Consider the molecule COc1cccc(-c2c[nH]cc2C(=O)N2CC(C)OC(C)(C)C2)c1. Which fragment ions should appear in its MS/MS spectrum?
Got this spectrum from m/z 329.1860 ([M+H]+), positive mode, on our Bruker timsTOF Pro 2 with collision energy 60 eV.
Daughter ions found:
```
[200.0712]=31 <C12H10NO2+>
[185.0477]=48 <C11H7NO2+>
[172.0762]=36 <C11H10NO+>
[157.0528]=100 <C10H7NO+>
[145.0652]=37
[143.0728]=7 <C10H9N+>
[142.0651]=10 <C10H8N+>
[141.0571]=10 <C10H7N+>
[130.0418]=8
[129.0576]=65 <C9H7N+>
[115.0546]=22
[102.0467]=16
```
Ion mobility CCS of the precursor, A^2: 180.1
